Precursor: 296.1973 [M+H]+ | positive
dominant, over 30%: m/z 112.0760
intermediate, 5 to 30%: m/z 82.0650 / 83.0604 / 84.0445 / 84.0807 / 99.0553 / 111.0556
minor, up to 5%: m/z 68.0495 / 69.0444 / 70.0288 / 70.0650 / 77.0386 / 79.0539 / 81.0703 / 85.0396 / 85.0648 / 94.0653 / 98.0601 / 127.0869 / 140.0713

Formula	C15H25N3O3
Fragments	112.0760 C6H10NO+, 111.0556 C5H7N2O+, 84.0807 C5H10N+
Groups	methoxy; tertiary amine; morpholine
Smiles	O(C)C1(CCN2CC(C)OC(c3nnc(C)o3)C2)CCC1
Instrument	Bruker timsTOF Pro 2
Collision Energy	60 eV
Ccs	174.2
